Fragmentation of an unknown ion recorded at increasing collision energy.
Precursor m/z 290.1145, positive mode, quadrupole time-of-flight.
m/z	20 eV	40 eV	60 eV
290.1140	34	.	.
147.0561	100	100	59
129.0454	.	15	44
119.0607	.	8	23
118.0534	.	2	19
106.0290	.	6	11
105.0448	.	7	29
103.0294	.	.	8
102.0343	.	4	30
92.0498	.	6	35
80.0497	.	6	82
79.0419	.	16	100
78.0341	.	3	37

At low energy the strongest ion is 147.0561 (C8H7N2O+), but at high energy 79.0419 (C5H5N+) outgrows it.
1. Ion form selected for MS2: [M+H]+
2. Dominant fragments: 147.0561 C8H7N2O+; 129.0454 C8H5N2+; 119.0607 C7H7N2+; 118.0534 C7H6N2+; 106.0290 C6H4NO+; 92.0498 C6H6N+; 80.0497 C5H6N+; 79.0419 C5H5N+
3. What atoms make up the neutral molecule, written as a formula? C14H15N3O4
4. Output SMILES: c1ncccc1-c1cc(C(=O)NC(C(=O)O)C(C)C)no1
